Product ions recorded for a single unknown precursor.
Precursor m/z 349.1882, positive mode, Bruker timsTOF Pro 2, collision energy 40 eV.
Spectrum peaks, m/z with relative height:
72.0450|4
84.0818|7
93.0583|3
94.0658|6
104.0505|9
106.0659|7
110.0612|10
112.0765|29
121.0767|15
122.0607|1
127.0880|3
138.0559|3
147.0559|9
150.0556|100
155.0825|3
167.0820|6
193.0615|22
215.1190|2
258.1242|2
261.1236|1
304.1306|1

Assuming [M+H]+, subtracting the adduct gives 349.1882 - 1.0073 = 348.1809 Da for the neutral.
Of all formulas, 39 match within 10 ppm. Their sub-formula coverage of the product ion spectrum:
C17H24N4O4 +3.4 ppm, 100%
C15H21FN8O -3.8 ppm, 100%
C11H25N8O3P +6.3 ppm, 96%
Rather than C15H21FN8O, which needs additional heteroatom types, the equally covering C17H24N4O4 is selected (+3.4 ppm, RDBE 8).
Interpreting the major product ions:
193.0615 C9H9N2O3+, loss of C8H16N2O
150.0556 C8H8NO2+, loss of C9H17N3O2
147.0559 C8H7N2O+, loss of C9H18N2O3
121.0767 C7H9N2+, loss of C10H16N2O4
112.0765 C6H10NO+, loss of C11H15N3O3
110.0612 C6H8NO+, loss of C11H17N3O3
106.0659 C7H8N+, loss of C10H17N3O4
104.0505 C7H6N+, loss of C10H19N3O4
84.0818 C5H10N+, loss of C12H15N3O4; tetrahydropyridinium (piperidine type)
Structural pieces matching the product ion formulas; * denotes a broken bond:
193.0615 *C(=O)NC(Cc1ccncc1)C(=O)O
150.0556 *C(Cc1ccncc1)C(=O)O
121.0767 *NC(*)Cc1ccncc1
106.0659 *C(*)Cc1ccncc1
This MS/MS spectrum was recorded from CN(C)C(=O)N1CCC(C(=O)NC(Cc2ccncc2)C(=O)O)CC1, which has the formula C17H24N4O4.
